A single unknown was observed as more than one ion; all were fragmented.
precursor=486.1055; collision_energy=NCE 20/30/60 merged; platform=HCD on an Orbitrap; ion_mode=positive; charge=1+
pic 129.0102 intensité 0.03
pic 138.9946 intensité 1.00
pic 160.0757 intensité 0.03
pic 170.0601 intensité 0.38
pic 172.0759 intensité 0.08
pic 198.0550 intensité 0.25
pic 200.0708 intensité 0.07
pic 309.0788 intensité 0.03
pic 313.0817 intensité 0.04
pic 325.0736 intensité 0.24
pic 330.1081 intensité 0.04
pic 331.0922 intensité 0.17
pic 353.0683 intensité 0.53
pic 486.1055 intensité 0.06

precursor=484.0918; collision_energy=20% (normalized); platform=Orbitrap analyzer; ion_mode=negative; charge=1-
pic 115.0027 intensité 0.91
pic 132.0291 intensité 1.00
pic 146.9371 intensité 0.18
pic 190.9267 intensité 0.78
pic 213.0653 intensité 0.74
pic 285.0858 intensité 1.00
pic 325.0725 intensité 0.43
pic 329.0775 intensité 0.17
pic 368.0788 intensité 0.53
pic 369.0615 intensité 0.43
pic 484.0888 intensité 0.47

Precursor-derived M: 485.0982 from 486.1055 as [M+H]+; 485.0991 from 484.0918 as [M-H]-.
{"formula": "C23H20ClN3O7", "fragments": "from the [M-H]- precursor, 329.0775 C16H13N2O6-", "smiles": "C(c1cc(=O)[nH]c2ccccc12)C(NC(=O)c1ccc(Cl)cc1)C(=O)NC(CC(=O)O)C(=O)O"}
